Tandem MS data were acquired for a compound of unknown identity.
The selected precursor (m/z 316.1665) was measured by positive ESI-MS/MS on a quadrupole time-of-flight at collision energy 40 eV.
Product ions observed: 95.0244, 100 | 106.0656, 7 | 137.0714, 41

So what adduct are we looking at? [M+H]+. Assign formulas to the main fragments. 137.0714 C7H9N2O+; 106.0656 C7H8N+; 95.0244 C4H3N2O+. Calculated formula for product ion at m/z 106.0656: C7H8N+. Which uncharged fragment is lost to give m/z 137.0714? C10H13NO2. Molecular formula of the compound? C17H21N3O3. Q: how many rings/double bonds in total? 9. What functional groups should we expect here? carboxylic acid, amide, benzene ring, pyrazole. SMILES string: c1cc(NC(=O)c2ccn(C(C)C)n2)ccc1CC(C)C(=O)O. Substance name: 2-methyl-3-{4-[1-(propan-2-yl)-1H-pyrazole-3-amido]phenyl}propanoic acid.
